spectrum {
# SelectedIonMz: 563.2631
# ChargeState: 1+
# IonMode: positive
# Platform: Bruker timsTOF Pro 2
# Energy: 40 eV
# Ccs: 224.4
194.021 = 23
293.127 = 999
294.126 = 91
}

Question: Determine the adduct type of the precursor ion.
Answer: [2M+Na]+
Question: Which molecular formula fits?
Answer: C16H18N2O2
Question: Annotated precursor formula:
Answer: C32H36N4NaO4+
Question: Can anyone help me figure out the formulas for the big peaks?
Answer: 293.127 C16H18N2NaO2+
Question: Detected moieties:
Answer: carbamate; benzene ring; pyridine
Question: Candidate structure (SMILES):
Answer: O=C(Oc1cccc2cccnc12)N1CCCCCC1
